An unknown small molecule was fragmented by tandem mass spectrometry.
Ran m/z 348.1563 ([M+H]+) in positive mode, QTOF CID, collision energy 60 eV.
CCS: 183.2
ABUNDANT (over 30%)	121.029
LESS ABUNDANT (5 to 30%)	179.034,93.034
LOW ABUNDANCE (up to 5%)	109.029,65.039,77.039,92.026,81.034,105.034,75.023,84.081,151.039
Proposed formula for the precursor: C17H22N3O5+. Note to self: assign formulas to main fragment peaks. 179.034 C9H7O4+; 121.029 C7H5O2+; 93.034 C6H5O+; 65.039 C5H5+. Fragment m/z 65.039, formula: C5H5+. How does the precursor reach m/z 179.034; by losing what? C8H15N3O. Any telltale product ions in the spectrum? 77.039 = phenyl. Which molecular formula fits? C17H21N3O5. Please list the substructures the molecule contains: carboxylic acid; amide; urea; benzene ring; piperidine. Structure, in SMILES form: O=C(O)COc1ccc(C(=O)N2CCCC(N3CCNC3=O)C2)cc1.
